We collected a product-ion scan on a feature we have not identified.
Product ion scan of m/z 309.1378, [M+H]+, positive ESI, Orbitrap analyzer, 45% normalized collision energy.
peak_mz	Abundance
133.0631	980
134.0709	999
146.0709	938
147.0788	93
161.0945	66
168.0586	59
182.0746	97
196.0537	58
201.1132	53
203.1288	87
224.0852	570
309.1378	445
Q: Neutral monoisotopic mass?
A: 308.1307
Q: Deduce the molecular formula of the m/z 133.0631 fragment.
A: C7H7N3+
Q: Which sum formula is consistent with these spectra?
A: C14H20N4O2S
Q: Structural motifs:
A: aniline nitrogen, sulfonamide, benzene ring, piperazine, imidazole
Q: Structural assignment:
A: CCCS(=O)(=O)N1CCN(c2nc3ccccc3[nH]2)CC1
